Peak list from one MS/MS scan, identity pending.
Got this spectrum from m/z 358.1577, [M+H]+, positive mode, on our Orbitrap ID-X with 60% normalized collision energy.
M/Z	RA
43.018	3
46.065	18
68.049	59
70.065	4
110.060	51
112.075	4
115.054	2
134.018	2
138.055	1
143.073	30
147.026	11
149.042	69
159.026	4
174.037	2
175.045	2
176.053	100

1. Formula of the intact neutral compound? C19H23N3O2S
2. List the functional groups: amide; tertiary amine; benzene ring; thiophene
3. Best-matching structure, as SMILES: Cc1noc(C)c1CC(=O)NCC(c1csc2ccccc12)N(C)C
